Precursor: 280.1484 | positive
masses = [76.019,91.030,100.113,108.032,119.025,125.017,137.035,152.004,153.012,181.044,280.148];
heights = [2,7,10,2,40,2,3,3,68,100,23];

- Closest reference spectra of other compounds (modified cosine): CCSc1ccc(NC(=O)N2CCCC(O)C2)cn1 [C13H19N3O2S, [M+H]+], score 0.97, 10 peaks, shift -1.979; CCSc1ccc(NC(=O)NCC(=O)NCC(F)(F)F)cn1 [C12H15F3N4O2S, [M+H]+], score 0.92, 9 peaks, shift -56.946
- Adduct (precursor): [M+H]+
- Candidate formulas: C11H22FN3O2S (-2.0 ppm), C14H21N3OS (+2.1 ppm), C12H23FNO3P (+4.2 ppm), C7H18FN9S (+7.6 ppm), C11H25N3OS2 (-10.0 ppm); 17 CHNOPSFCl formulas within 10 ppm
- Empirical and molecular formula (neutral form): C14H21N3OS
- Canonical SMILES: CCSc1ccc(NC(=O)N2CCCCCC2)cn1
- What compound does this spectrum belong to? N-[6-(ethylsulfanyl)pyridin-3-yl]azepane-1-carboxamide
- Which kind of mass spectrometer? Bruker timsTOF Pro 2
- Which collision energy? 20/40/60 eV combined
- Collision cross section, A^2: 172.4
